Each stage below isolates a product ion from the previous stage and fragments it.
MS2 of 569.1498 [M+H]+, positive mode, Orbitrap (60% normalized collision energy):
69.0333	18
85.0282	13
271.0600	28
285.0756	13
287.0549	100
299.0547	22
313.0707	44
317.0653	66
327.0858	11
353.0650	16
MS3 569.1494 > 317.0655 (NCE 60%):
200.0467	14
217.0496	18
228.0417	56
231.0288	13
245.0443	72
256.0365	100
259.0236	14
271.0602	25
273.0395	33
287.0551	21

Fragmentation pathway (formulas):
C25H29O15+ -(C9H16O8)-> C16H13O7+
1. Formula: C25H28O15
2. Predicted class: Benzopyrans
3. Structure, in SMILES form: COc1cc2c(=O)c3c(O)c(C4OC(CO)C(O)C(O)C4OC4OCC(O)(CO)C4O)c(O)cc3oc2cc1O
4. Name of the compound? Polygalaxanthone XI
